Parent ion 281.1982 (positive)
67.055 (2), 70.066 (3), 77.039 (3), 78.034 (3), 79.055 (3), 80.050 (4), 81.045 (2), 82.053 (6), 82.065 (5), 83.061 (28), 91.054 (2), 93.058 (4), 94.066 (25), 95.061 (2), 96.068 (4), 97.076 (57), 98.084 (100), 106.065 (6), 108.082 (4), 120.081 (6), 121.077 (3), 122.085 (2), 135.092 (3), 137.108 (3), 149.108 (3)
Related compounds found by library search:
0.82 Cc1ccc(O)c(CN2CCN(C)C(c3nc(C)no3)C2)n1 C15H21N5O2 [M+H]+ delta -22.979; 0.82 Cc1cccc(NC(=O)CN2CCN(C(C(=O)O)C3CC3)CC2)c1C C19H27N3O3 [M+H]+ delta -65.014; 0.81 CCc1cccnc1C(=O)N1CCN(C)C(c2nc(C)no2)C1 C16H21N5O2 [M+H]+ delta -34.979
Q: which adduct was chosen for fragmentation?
[M+H]+
Possible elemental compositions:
C11H25FN4O3 (-0.5 ppm), C14H24N4O2 (+3.6 ppm), C9H25ClN8 (+6.6 ppm), C13H28O6 (+8.3 ppm); 8 CHNOPSFCl formulas within 10 ppm
Which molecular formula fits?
C14H24N4O2
Best-matching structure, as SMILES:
COC1(CN2CCN(C)C(c3nc(C)no3)C2)CCC1
Which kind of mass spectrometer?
Bruker timsTOF Pro 2
Collision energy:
60 eV
Collision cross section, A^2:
162.3
